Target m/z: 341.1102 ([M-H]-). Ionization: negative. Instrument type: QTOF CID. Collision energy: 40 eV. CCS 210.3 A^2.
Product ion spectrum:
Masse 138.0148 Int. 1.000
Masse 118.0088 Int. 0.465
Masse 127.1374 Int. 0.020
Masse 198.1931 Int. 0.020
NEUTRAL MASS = 342.1180
PRECURSOR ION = C19H15F2N2O2-
FRAGMENTS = 138.0148 C7H2F2N-; 118.0088 C7HFN-
FORMULA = C19H16F2N2O2
RDBE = 12
GROUPS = amide, nitrile, benzene ring, aryl fluoride
NAME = 4-cyano-N-[(1R,2S)-2-(4-ethoxyphenyl)cyclopropyl]-2,6-difluorobenzamide
SMILES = CCOc1ccc(C2CC2NC(=O)c2c(F)cc(C#N)cc2F)cc1
